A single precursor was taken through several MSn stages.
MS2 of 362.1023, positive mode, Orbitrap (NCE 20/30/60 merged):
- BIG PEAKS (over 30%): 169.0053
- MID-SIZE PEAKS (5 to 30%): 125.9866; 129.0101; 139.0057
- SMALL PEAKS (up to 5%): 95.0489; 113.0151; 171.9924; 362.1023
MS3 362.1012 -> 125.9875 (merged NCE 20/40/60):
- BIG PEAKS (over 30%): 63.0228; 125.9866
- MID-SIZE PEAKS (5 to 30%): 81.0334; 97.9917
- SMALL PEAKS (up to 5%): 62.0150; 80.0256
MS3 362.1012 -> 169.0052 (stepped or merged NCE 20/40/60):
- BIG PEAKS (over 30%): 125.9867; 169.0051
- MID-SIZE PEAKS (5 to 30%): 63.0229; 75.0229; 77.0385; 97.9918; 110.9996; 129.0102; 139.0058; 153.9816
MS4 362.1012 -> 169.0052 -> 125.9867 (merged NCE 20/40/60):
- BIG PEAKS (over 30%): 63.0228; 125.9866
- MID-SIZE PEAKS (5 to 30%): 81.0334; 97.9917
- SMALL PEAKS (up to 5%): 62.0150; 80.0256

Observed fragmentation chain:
C16H17ClN5O3+ -(C10H14N5O2)-> C6H3ClO+
C16H17ClN5O3+ -(C8H11N5O)-> C8H6ClO2+ -(C2H3O)-> C6H3ClO+
- Anyone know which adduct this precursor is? [M+H]+
- Elemental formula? C16H16ClN5O3
- Give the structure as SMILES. COc1ccc(Cl)cc1C(=O)Nc1nnc(-c2ccnn2C(C)C)o1
